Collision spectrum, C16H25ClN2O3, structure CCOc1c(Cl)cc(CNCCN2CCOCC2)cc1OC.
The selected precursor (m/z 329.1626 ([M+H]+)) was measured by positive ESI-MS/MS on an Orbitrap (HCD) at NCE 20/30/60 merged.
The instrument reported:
weak [≤ 5 %]: [121.0284 [C7H5O2+]]
medium [5–30 %]: [155.9973 [C7H5ClO2+] 329.1622 [C16H26ClN2O3+] 114.0912 [C6H12NO+]]
strong [> 30 %]: [171.0207 [C8H8ClO2+] 199.0519 [C10H12ClO2+]]
